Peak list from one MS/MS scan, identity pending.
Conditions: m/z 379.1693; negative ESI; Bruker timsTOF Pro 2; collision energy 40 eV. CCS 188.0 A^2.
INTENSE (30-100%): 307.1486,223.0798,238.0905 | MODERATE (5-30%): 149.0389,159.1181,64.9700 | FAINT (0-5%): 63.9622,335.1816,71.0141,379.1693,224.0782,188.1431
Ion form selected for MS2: [M-H]-. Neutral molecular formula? C19H28N2O4S. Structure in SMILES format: O=C(O)CCN1CCN(S(=O)(=O)c2ccc(C3CCCCC3)cc2)CC1.
